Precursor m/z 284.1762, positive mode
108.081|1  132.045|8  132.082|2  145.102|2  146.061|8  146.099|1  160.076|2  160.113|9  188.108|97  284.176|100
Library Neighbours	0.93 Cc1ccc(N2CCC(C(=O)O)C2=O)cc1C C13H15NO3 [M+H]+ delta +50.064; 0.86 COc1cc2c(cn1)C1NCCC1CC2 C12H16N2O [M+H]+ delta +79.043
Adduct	[M+H]+
Formula	C17H21N3O
Groups	amide, benzene ring, pyrazole
Smiles	Cc1cc(C)n(Cc2cccc(NC(=O)C3CC3C)c2)n1
Instrument	Bruker timsTOF Pro 2
Collision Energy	20 eV
Ccs	167.2
